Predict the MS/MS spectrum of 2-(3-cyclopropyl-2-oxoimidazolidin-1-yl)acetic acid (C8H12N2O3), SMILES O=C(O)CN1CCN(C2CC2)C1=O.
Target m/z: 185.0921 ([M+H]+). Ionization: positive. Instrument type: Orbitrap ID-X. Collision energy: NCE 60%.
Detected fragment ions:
- >30%: 56.049 [C3H6N+]
- 5-30%: 42.034 [C2H4N+] / 82.065 [C5H8N+] / 83.060 [C4H7N2+] / 139.086 [C7H11N2O+]
- <5%: 44.049 [C2H6N+] / 55.054 [C4H7+] / 84.080 [C5H10N+]
